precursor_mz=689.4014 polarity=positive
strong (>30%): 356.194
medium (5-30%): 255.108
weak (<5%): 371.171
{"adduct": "[2M+Na]+", "formula": "C18H27N3O3", "fragments": "356.194 C18H27N3NaO3+", "instrument": "Bruker timsTOF Pro 2", "collision_energy": "60 eV", "ccs": "249.8"}
